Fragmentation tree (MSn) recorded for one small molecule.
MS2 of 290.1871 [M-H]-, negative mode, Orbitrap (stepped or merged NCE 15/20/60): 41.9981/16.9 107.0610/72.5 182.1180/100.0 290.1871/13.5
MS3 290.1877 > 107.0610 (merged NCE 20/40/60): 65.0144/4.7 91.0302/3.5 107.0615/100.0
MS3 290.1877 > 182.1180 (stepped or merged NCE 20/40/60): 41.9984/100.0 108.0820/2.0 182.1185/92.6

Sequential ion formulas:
C16H24N3O2- -(C10H17NO2)-> C6H7N2-
C16H24N3O2- -(C6H8N2)-> C10H16NO2-
formula	C16H25N3O2
smiles	Cc1cnccc1NC(=O)NC(C)(CO)C1CCCCC1
